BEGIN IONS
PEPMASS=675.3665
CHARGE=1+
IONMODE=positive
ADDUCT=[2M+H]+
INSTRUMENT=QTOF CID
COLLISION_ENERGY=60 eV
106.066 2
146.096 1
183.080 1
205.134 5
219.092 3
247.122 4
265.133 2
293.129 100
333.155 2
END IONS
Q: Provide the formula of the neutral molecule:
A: C20H23N3O2
Q: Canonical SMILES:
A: C(=O)(c1ccc(C)c(NC2CCN(c3ccccc3)C2=O)c1)N(C)C
